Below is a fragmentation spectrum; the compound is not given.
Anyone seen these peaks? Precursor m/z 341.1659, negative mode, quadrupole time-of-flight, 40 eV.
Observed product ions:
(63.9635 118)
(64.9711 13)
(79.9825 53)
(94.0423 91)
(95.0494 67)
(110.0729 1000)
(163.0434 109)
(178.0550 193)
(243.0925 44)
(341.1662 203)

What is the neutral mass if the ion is [M-H]-? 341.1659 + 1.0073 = 342.1732 Da.
Within 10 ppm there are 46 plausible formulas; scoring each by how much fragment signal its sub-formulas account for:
C12H27FN4O4S -1.5 ppm, 97%
C15H26N4O3S +1.8 ppm, 100%
C13H31N2O4PS -3.0 ppm, 100%
C14H31ClN2O3S -3.6 ppm, 96%
Tied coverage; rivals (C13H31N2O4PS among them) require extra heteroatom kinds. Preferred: C15H26N4O3S, +1.8 ppm, RDBE 5.
My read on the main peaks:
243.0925 C9H15N4O2S-, loss of C6H10O
178.0550 C6H12NO3S-, loss of C9H13N3
163.0434 C6H11O3S-, loss of C9H14N4
110.0729 C5H8N3-, loss of C10H17NO3S
94.0423 C4H4N3-, loss of C11H21NO3S
79.9825 H2NO2S-, loss of C15H23N3O
63.9635 O2S-, loss of C15H25N4O
Pieces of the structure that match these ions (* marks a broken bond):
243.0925 *S(=O)(=O)NC1CCCn2nc(C(C)C)nc21
178.0550 *NS(=O)(=O)CC1CCOCC1
163.0434 *S(=O)(=O)CC1CCOCC1
110.0729 *c1nc(C(C)C)nn1*
Confirmed: CC(C)c1nc2n(n1)CCCC2NS(=O)(=O)CC1CCOCC1 (C15H26N4O3S).
